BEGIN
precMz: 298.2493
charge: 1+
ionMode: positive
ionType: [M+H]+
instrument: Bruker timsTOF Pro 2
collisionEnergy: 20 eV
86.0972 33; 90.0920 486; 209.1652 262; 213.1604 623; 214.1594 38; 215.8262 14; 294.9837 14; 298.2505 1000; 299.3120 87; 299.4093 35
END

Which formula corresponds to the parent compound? C16H31N3O2
Substructures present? alcohol, tertiary amine, urea, piperidine
Structure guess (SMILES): CCC(CO)NC(=O)NC1CCC(N2CCCCC2)CC1
